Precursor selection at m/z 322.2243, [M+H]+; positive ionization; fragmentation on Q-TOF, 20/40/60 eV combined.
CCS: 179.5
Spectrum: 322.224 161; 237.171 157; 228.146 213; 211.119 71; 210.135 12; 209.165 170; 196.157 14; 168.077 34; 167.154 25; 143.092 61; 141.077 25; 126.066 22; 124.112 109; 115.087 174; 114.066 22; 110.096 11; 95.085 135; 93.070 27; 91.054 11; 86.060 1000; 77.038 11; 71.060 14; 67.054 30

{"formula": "C16H27N5O2", "smiles": "CC(=O)N1CCN(Cc2nc(N(C)C)no2)CC12CCCCC2"}
